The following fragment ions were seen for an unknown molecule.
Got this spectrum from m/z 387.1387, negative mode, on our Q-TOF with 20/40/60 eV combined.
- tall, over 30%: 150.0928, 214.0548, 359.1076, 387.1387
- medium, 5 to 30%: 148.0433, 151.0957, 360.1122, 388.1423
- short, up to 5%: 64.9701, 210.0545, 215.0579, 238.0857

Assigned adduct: [M-H]-. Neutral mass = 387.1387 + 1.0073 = 388.1460 Da.
formula_candidates=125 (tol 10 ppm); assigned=C20H24N2O4S; error=+0.8 ppm; rdbe=10
My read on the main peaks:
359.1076 C18H19N2O4S-, loss of ethylene (C2H4)
238.0857 C15H12NO2-, loss of C5H11NO2S
214.0548 C9H12NO3S-, loss of C11H11NO
210.0545 C13H8NO2-, loss of C7H15NO2S
148.0433 C5H10NO2S-, loss of C15H13NO2
Fragment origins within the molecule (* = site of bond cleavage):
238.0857 *c1ccc(C(=O)NC2(c3ccccc3)CCC2)o1
214.0548 *c1ccc(S(=O)(=O)N2CCCCC2)o1
148.0433 *S(=O)(=O)N1CCCCC1
Answer: C20H24N2O4S, O=C(NC1(c2ccccc2)CCC1)c1ccc(S(=O)(=O)N2CCCCC2)o1
